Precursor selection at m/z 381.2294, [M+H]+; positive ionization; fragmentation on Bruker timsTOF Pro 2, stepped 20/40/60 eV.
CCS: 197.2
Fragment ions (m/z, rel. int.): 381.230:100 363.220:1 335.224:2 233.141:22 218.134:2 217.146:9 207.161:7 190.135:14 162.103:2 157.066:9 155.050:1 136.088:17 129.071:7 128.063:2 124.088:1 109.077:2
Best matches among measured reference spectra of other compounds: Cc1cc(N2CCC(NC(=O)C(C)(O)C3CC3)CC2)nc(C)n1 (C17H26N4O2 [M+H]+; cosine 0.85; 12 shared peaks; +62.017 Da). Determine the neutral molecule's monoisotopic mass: 380.2212. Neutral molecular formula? C22H28N4O2. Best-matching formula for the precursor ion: C22H29N4O2+. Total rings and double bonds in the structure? 11. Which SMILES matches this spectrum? CCc1cc(N2CCC(NC(=O)C3(O)CCc4ccccc4C3)CC2)ncn1.
